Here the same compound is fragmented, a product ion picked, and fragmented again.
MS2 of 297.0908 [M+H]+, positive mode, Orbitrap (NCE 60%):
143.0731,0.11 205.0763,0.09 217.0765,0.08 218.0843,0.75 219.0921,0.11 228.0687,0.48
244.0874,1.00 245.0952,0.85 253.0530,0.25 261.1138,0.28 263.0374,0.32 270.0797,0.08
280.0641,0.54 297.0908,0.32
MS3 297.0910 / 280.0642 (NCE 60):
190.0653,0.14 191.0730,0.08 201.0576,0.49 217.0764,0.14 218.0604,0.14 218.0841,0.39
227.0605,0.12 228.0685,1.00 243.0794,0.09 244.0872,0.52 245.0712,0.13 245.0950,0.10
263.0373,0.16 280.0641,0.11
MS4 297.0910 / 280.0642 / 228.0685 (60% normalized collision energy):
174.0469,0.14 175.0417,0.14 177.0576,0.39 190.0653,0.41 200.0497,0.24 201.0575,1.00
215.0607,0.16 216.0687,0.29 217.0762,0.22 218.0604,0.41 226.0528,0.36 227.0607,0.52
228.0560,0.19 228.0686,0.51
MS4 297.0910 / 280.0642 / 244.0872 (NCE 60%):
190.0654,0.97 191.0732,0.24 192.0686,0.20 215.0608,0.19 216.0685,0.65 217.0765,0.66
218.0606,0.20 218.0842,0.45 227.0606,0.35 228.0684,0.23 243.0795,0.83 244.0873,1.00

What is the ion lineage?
C16H14ClN4+, minus H3N gives C16H11ClN3+, minus ClH3N gives C16H8N2+
C16H14ClN4+, minus H3N gives C16H11ClN3+, minus ClH gives C16H10N3+
Molecular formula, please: C16H13ClN4. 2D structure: Nc1ccc(-c2cnc(N)c(-c3ccc(Cl)cc3)c2)cn1.
